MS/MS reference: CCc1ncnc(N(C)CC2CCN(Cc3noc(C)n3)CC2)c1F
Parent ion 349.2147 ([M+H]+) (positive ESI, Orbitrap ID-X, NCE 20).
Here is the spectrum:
abundant [> 30 %]: 194.1284 [C10H16N3O+]
less abundant [5–30 %]: 349.2149 [C17H26FN6O+]	265.1822 [C14H22FN4+]	110.0960 [C7H12N+]
